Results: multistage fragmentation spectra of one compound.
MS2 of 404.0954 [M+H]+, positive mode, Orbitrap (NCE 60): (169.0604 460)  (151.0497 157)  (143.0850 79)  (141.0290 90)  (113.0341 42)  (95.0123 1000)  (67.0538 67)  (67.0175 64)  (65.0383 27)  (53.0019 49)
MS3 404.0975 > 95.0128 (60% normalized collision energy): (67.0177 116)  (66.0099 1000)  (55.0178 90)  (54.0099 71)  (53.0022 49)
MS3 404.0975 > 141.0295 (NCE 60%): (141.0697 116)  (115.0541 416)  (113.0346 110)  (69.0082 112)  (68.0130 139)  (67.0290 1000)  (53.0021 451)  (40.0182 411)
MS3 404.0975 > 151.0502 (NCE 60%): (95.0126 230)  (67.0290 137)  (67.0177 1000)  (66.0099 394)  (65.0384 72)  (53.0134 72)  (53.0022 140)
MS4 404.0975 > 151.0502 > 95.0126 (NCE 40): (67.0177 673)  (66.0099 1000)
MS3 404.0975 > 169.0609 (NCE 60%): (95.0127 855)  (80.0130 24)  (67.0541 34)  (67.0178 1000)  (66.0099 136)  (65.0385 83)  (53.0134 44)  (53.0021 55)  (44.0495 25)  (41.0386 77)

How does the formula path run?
C19H23BrN3O2+ -(C12H16BrN)-> C7H7N2O2+ -(C2H4N2)-> C5H3O2+
Best-fit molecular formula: C19H22BrN3O2. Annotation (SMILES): CCn1nc(C(=O)N2CCC(C)(c3ccc(Br)cc3)CC2)ccc1=O.
